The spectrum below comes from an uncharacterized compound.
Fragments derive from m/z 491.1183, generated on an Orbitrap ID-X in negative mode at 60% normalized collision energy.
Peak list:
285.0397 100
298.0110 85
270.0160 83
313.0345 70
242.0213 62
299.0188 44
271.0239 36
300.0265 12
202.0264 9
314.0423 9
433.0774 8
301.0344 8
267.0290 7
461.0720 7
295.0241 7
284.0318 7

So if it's [M-H]-, the molecule itself is 491.1183 + 1.0073 = 492.1256 Da.
My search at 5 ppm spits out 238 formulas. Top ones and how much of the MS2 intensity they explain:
C22H19F3N4O6 -0.2 ppm, 99%
C24H25FO8S +0.3 ppm, 97%
C23H24O12 -2.4 ppm, 99%
Coverage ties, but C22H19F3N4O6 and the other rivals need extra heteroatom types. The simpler C23H24O12 is right (-2.4 ppm; RDBE 12).
Given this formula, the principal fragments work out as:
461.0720 C21H17O12-, loss of C2H6
433.0774 C20H17O11-, loss of C3H6O
314.0423 C16H10O7-, loss of C7H13O5
313.0345 C16H9O7-, loss of C7H14O5
301.0344 C15H9O7-, loss of C8H14O5
300.0265 C15H8O7-, loss of C8H15O5
285.0397 C15H9O6-, loss of C8H14O6
267.0290 C15H7O5-, loss of C8H16O7
202.0264 C11H6O4-, loss of C12H17O8
Conclusion: 3-(beta-D-Glucopyranosyloxy)-1,7-dihydroxy-2,8-dimethoxy-6-methyl-9,10-anthracenedione, C23H24O12, c1(C)cc2c(c(OC)c1O)C(=O)c1c(cc(OC3OC(CO)C(O)C(O)C3O)c(OC)c1O)C2=O.
Class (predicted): Benzenoids > Anthracenes
Family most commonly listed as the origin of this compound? Fabaceae
